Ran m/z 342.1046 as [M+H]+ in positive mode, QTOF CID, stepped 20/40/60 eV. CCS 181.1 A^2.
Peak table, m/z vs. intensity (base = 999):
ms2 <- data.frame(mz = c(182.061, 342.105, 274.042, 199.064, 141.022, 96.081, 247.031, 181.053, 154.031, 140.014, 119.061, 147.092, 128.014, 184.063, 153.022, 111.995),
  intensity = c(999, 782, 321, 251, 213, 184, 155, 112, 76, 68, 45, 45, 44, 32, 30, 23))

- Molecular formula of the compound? C15H20ClN3O2S
- Please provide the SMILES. c1(N2CC=C(C)CC2)ncc(S(=O)(=O)N2CCCC2)cc1Cl
- Name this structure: 3'-chloro-4-methyl-5'-(pyrrolidine-1-sulfonyl)-3,6-dihydro-2H-1,2'-bipyridine
